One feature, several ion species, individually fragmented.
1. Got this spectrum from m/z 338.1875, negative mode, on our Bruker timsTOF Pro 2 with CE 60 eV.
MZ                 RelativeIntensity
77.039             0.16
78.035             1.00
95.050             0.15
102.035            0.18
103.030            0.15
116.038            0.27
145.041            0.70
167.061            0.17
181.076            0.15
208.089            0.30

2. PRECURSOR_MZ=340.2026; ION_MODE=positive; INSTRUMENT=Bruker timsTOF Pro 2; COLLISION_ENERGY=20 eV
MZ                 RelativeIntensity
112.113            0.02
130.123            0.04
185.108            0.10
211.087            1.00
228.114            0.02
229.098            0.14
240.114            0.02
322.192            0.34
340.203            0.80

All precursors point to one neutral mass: 339.1948 from 338.1875 as [M-H]-; 339.1953 from 340.2026 as [M+H]+.
{"formula": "C20H25N3O2", "fragments": "from the [M+H]+ precursor, 322.192 C20H24N3O+; 211.087 C13H11N2O+; 185.108 C12H13N2+; 130.123 C7H16NO+", "smiles": "O=C(NCC1CCCCC1O)c1ccccc1NCc1cccnc1"}
